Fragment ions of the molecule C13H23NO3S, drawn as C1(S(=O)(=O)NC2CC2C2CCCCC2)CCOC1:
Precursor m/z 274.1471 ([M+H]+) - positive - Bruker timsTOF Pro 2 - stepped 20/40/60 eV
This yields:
mass  I  Ion
81.070  999  C6H9+
123.117  588  C9H15+
210.186  523
139.136  510  C9H17N+
164.039  510  C5H10NO3S+
140.144  382  C9H18N+
96.012  333  CH6NO2S+
96.082  306  C6H10N+
CCS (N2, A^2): 163.7
